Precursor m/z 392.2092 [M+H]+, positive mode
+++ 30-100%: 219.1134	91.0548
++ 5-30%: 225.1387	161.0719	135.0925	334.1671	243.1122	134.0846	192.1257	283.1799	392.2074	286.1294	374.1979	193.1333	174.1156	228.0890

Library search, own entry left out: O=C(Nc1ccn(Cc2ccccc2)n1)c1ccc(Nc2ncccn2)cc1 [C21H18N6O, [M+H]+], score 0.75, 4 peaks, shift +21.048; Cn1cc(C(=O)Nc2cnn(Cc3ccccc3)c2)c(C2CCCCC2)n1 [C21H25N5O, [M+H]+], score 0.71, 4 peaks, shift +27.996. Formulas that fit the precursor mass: C11H28ClF2N9O2 (-0.8 ppm), C22H25N5O2 (+2.8 ppm), C16H30ClN5O4 (+8.4 ppm); 63 CHNOPSFCl formulas within 10 ppm. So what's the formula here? C22H25N5O2. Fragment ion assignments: 334.1671 C19H20N5O+; 219.1134 C12H15N2O2+; 161.0719 C9H9N2O+; 135.0925 C8H11N2+; 91.0548 C7H7+. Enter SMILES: CC1CN(c2ccc(C(=O)Nc3ccnn3Cc3ccccc3)cn2)CC(C)O1. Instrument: Bruker timsTOF Pro 2. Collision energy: 40 eV. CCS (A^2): 208.7.
